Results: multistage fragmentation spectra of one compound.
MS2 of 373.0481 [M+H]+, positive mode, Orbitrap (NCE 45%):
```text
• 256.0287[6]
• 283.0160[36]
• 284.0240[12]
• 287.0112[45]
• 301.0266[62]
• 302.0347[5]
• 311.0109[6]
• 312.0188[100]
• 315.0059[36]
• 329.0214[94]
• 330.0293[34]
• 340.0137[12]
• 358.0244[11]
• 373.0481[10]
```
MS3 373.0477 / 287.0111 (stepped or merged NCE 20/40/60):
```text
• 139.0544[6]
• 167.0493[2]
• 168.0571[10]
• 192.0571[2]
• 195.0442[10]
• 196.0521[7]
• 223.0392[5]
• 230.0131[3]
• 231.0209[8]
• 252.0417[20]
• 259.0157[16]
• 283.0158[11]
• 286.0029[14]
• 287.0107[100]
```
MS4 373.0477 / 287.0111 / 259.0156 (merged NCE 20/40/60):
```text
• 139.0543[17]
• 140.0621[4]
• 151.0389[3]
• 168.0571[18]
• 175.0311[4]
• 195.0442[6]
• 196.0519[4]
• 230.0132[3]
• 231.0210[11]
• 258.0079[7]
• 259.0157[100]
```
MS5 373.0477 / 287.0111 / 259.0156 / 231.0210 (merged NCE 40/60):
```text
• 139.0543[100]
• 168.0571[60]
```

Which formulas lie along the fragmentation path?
C19H14ClO6+, minus C4H6O2 gives C15H8ClO4+, minus CO gives C14H8ClO3+, minus CO gives C13H8ClO2+
{"formula": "C19H13ClO6", "class": "Organoheterocyclic compounds > Benzopyrans > 1-benzopyrans", "np_class": "Polyketides > Xanthones", "smiles": "COc1c(Cl)ccc2oc3cc4c(c(OC)c3c(=O)c12)C1C=COC1O4", "name": "Austocystin A", "main_family": "Trichocomaceae"}
